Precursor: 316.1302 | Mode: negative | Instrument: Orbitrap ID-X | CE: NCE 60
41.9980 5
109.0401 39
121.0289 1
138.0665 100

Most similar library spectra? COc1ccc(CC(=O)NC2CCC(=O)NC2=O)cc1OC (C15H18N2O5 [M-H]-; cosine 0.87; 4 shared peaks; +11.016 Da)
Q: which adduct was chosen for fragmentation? [M-H]-
Formula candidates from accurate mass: C16H19N3O4 (-0.3 ppm), C16H25ClFNS (-1.7 ppm), C12H23F3NO3P (+2.2 ppm); 19 CHNOPSFCl formulas within 5 ppm
Which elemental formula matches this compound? C16H19N3O4
What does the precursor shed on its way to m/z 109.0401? C11H13NO3
Inferred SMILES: COc1ccc(CC(=O)NCc2nc(=O)cc(C)[nH]2)cc1OC
